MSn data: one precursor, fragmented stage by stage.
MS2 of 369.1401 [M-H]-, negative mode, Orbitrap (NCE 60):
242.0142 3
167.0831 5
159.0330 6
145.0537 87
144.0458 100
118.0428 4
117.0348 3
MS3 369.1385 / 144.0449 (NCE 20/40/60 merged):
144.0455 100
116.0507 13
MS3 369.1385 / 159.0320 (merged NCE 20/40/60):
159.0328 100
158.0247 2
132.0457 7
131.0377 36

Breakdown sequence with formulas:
C19H21N4O2S-, minus C10H15N3OS gives C9H6NO-
Question: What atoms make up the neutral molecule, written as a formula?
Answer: C19H22N4O2S
Question: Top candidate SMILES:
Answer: COc1ccc2[nH]cc(CC(=O)NC3CCN(c4nccs4)CC3)c2c1
